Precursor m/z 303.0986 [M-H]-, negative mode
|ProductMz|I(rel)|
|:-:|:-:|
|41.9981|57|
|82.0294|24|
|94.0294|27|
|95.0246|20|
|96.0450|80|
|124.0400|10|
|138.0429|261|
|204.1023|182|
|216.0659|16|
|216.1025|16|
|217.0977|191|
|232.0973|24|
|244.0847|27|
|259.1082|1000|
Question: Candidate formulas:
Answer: C15H16N2O5 (-0.1 ppm), C18H21ClS (+2.1 ppm), C10H17ClN6O3 (+2.7 ppm), C8H13F5N6O (-4.0 ppm); 23 CHNOPSFCl formulas within 5 ppm
Question: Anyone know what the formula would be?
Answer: C15H16N2O5
Question: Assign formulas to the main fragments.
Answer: 259.1082 C14H15N2O3-, 217.0977 C12H13N2O2-, 138.0429 C6H6N2O2-, 96.0450 C5H6NO-, 41.9981 CNO-
Question: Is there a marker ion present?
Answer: 41.9981 = cyanate
Question: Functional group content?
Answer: carboxylic acid; amide; methoxy; benzene ring
Question: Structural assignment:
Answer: COc1ccc(C(NC(=O)Cc2cc(C)on2)C(=O)O)cc1
Question: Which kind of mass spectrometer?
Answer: Orbitrap ID-X
Question: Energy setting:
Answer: NCE 15%
